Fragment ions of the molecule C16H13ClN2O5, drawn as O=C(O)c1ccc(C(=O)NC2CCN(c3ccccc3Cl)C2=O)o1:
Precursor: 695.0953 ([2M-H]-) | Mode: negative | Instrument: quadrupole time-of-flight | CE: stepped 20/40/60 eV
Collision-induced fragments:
120.046 (5), 126.011 (2), 179.039 (6), 235.028 (20), 303.053 (100), 347.043 (68)
